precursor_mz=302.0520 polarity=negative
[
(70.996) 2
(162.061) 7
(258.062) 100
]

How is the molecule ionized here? [M-H]-
From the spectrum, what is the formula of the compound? C12H17NO4S2
Assigned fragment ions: 258.062 C11H16NO2S2-; 162.061 C6H12NO2S-
SMILES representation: Cc1cc(S(=O)(=O)N2CCC(C)CC2)sc1C(=O)O
Library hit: 3-methyl-5-[(4-methylpiperidin-1-yl)sulfonyl]thiophene-2-carboxylic acid
Instrument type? Bruker timsTOF Pro 2
Which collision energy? 40 eV
CCS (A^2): 245.8
